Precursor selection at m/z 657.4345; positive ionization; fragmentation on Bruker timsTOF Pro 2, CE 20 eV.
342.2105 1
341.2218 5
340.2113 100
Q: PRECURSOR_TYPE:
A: [2M+Na]+
Q: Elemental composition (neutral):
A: C17H27N5O
Q: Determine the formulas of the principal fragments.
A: 340.2113 C17H27N5NaO+
Q: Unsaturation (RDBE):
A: 7
